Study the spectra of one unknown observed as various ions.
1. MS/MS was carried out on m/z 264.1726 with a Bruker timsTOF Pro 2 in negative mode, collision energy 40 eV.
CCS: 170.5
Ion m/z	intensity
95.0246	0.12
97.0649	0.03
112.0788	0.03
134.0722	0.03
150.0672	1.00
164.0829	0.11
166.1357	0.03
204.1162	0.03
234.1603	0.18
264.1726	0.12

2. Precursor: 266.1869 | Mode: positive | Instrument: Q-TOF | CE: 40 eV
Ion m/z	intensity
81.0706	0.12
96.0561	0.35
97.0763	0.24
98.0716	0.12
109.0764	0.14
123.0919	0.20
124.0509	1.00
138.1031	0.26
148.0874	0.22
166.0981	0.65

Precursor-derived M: 265.1799 from 264.1726 as [M-H]-, 265.1796 from 266.1869 as [M+H]+.
1. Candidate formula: C14H23N3O2
2. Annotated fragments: from the [M+H]+ precursor, 166.0981 C8H12N3O+, 148.0874 C8H10N3+, 138.1031 C7H12N3+, 124.0509 C5H6N3O+, 96.0561 C4H6N3+
3. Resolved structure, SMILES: CC(C)c1nn(C)cc1NC(=O)C1CCCOC1C
